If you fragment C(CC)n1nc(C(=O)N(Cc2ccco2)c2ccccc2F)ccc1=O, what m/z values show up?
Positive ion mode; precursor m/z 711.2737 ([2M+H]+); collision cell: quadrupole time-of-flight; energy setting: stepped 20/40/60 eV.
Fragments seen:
81.034/45.7,165.068/3.1,356.141/100.0
Ion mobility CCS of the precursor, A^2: 280.2
